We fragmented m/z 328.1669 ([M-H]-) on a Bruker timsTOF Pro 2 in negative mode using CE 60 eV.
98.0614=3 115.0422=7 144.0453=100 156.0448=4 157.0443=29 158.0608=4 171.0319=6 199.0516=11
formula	C18H23N3O3
precursor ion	C18H22N3O3-
fragments	199.0516 C11H7N2O2-; 171.0319 C10H5NO2-; 158.0608 C10H8NO-; 156.0448 C10H6NO-; 144.0453 C9H6NO-
smiles	CCNC(=O)C1CN(C(=O)Cc2c[nH]c3cccc(OCC)c23)C1
